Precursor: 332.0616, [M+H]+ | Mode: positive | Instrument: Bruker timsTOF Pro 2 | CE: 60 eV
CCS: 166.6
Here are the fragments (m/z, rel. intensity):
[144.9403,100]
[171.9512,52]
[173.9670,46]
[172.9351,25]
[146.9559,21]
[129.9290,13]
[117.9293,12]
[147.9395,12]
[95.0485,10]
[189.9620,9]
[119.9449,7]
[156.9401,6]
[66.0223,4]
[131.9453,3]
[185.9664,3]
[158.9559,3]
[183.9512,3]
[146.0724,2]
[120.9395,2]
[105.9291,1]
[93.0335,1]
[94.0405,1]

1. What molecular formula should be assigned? C12H18BrN3O3
2. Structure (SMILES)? CCOC(=O)c1ncc(Br)c(NCC(C)(C)CO)n1
